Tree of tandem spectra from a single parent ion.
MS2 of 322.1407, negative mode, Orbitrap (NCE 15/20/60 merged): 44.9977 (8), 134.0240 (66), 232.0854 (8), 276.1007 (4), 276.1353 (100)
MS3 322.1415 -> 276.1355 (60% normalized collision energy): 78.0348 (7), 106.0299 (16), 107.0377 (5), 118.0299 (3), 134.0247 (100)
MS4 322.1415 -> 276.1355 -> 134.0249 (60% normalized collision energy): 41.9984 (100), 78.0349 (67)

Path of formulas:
C15H20N3O5- -(CH2O2)-> C14H18N3O3- -(C7H14N2O)-> C7H4NO2-
- How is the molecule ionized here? [M+HCOO]-
- Formula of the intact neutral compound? C14H19N3O3
- Identify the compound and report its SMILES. NCCOc1ccc(NC(=O)C2CCC(=O)NC2)cc1
